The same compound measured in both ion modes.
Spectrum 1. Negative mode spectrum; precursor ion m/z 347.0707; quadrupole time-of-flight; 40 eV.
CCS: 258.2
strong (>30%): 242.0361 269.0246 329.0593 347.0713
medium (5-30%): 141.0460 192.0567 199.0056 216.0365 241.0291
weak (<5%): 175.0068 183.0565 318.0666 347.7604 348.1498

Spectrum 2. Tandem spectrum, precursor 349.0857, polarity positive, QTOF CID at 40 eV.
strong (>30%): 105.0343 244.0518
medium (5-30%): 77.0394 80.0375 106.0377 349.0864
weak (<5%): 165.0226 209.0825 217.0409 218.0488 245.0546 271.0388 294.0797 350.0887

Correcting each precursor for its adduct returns 348.0780 from 347.0707 as [M-H]-, 348.0784 from 349.0857 as [M+H]+.
formula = C19H13ClN4O
fragments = from the [M+H]+ precursor, 105.0343 C7H5O+, 77.0394 C6H5+
smiles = O=C(Nc1c(-c2ccc(Cl)cc2)nc2ncccn12)c1ccccc1
